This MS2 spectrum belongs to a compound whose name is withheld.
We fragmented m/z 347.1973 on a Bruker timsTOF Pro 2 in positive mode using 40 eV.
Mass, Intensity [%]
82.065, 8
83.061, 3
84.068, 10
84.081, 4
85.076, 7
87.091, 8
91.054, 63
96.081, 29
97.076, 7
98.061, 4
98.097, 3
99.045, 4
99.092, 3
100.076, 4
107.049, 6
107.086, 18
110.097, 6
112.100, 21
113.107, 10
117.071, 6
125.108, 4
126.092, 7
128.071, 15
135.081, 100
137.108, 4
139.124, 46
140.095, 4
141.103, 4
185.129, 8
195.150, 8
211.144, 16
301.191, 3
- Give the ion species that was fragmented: [M+H]+
- Formula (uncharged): C19H26N2O4
- Candidate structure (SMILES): Cc1ccccc1OC(C)C(=O)N1CCN(C(C(=O)O)C2CC2)CC1
